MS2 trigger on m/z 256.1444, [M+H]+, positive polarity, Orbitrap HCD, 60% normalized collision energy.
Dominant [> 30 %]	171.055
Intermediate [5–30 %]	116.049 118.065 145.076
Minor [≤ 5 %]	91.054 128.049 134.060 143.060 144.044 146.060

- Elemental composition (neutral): C15H17N3O
- Structure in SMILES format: O=C(Nc1cnc2ccccc2c1)NC1CCCC1
